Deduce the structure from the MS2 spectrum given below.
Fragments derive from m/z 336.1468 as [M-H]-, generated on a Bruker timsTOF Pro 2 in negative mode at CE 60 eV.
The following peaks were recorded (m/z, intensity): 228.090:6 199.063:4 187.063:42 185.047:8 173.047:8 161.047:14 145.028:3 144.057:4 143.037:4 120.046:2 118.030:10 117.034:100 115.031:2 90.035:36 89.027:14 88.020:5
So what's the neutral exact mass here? 337.1539. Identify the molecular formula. C18H19N5O2. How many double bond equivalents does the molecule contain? 12. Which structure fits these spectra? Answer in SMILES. COc1ccccc1N1CCC(NC(=O)c2ccc3[nH]nnc3c2)C1.
